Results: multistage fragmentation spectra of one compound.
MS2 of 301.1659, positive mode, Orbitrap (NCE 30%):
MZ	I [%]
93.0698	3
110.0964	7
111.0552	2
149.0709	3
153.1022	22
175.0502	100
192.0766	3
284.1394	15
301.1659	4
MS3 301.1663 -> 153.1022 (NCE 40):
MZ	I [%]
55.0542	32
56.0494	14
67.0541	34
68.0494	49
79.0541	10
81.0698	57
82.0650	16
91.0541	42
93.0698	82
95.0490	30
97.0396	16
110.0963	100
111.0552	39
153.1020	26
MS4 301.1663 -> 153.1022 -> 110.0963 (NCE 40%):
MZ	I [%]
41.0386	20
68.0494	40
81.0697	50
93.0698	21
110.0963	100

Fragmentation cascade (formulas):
C16H21N4O2+ -(C8H8N2O)-> C8H13N2O+ -(CHNO)-> C7H12N+
adduct: [M+H]+
formula: C16H20N4O2
smiles: Cn1cc(-c2ccoc2C(=O)N2CC3CCCC3(N)C2)cn1
